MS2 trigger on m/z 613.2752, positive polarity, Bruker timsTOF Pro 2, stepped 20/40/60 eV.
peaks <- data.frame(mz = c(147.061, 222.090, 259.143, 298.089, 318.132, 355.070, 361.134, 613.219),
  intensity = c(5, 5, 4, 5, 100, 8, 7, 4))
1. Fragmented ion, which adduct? [2M+Na]+
2. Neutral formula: C16H17N5O
3. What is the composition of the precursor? C32H34N10NaO2+
4. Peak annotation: 318.132 C16H17N5NaO+
5. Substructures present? benzene ring; pyrazole; pyrimidine
6. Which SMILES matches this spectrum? CCc1ccc2c(c1)CN(c1nc(=O)c3cn[nH]c3[nH]1)CC2
